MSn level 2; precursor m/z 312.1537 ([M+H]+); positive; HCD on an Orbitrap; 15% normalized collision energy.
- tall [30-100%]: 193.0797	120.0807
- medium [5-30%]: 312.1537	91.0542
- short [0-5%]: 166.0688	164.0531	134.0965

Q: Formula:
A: C18H21N3S
Q: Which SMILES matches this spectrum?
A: CCc1ccccc1N1CN(Cc2ccccc2)CNC1=S
